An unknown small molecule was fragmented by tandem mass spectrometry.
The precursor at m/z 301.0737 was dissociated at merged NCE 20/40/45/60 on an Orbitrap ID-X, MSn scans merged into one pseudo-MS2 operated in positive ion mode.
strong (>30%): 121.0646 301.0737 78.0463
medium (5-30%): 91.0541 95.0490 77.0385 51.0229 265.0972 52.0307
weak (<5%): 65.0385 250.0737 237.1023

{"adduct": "[M+H]+", "neutral_mass": "300.0666", "diagnostic_ions": "77.0385 = phenyl", "formula": "C16H13ClN2O2", "smiles": "c1(C(=O)Cn2c(Cl)nc3ccccc32)ccc(OC)cc1"}
